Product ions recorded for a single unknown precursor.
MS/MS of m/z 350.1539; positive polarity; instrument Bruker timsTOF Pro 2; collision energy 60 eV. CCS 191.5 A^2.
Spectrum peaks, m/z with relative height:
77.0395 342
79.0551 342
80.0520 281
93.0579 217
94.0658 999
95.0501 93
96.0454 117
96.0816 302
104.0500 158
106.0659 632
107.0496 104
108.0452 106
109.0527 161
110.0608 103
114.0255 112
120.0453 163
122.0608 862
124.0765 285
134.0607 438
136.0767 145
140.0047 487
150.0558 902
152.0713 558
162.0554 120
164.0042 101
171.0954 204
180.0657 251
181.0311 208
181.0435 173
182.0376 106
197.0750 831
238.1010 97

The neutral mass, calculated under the [M+H]+ assumption, is 350.1539 - 1.0073 = 349.1466 Da.
Elemental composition C17H23N3O3S (+1.7 ppm, RDBE 8), picked from 63 formulas within 10 ppm.
Product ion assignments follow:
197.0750 C9H13N2OS+, loss of C8H11NO2
152.0713 C8H10NO2+, loss of C9H14N2OS
150.0558 C8H8NO2+, loss of C9H16N2OS
140.0047 C5H4N2OS+, loss of C12H20NO2
134.0607 C8H8NO+, loss of C9H16N2O2S
122.0608 C7H8NO+, loss of C10H16N2O2S
106.0659 C7H8N+, loss of C10H16N2O3S
96.0816 C6H10N+, loss of C11H14N2O3S
94.0658 C6H8N+, loss of C11H16N2O3S
So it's CC(C)(C)Cc1csc(NC(=O)c2coc(C3CCOCC3)n2)n1, which fits C17H23N3O3S.
